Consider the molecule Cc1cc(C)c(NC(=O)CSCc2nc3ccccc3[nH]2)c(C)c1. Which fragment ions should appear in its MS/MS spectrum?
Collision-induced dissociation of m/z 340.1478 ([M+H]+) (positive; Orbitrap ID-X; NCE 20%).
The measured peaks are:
<pre>
131.060 3 [C8H7N2+]
163.032 45 [C8H7N2S+]
177.048 2 [C9H9N2S+]
178.123 17 [C11H16NO+]
205.043 58 [C10H9N2OS+]
322.138 5 [C19H20N3S+]
340.148 100 [C19H22N3OS+]
</pre>
